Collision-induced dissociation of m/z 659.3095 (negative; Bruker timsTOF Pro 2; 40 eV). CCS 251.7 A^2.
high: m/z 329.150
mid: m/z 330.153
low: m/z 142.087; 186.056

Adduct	[2M-H]-
Neutral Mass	330.1580
Formula	C18H22N2O4
Fragments	329.150 C18H21N2O4-
Groups	carboxylic acid; amide; lactam; benzene ring
Smiles	c12ccccc1N(CC(=O)NC1CCC(C(=O)O)CC1)C(=O)CC2
